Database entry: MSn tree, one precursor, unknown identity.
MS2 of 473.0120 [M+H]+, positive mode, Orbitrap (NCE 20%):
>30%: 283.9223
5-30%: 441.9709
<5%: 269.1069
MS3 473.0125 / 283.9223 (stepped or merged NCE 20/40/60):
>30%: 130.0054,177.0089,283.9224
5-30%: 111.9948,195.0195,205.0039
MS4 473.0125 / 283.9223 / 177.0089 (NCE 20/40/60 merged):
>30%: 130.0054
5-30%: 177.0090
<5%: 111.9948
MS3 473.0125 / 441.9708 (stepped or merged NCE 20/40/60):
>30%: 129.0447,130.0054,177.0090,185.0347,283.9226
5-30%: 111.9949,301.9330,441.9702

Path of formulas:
C19H15BrClN6O2+, minus C10H11N3O gives C9H4BrClN3O+, minus CBrO gives C8H4ClN3+
C19H15BrClN6O2+, minus CH5N gives C18H10BrClN5O2+
Formula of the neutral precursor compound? C19H14BrClN6O2
Name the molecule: Cyantraniliprole
Putative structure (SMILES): CNC(=O)c1cc(C#N)cc(C)c1NC(=O)c1cc(Br)nn1-c1ncccc1Cl
